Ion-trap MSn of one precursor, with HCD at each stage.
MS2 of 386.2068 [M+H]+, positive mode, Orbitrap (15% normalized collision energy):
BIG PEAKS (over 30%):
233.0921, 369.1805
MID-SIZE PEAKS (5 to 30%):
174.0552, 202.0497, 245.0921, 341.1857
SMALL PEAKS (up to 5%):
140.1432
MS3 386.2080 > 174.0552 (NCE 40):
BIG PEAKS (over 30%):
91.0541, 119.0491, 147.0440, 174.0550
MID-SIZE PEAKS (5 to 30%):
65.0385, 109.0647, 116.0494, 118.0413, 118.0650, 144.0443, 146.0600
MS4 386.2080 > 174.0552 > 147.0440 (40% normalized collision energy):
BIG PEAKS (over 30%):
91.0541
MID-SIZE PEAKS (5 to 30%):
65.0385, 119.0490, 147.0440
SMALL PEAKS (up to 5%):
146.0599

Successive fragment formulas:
C21H28N3O4+ -(C11H20N2O2)-> C10H8NO2+ -(CHN)-> C9H7O2+
{"formula": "C21H27N3O4", "smiles": "Cc1ccc2c(c1)C(=O)N(CC(=O)N(CCC1CCCCC1)CC(N)=O)C2=O"}
